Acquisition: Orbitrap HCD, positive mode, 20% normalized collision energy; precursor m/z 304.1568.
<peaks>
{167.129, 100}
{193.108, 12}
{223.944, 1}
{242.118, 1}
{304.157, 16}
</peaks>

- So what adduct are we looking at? [M+H]+
- Formula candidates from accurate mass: C15H18FN5O (0.0 ppm), C7H20ClF2N9 (-1.0 ppm), C18H17N5 (+3.7 ppm), C12H19F2N5O2 (-3.8 ppm), C10H18F5N5 (+4.2 ppm); 10 CHNOPSFCl formulas within 5 ppm
- Which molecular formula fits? C15H18FN5O
- Formula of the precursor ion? C15H19FN5O+
- Functional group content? urea; benzene ring; pyrimidine; aryl fluoride
- Please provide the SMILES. N(Cc1nc(C)cc(N(C)C)n1)C(=O)Nc1ccccc1F
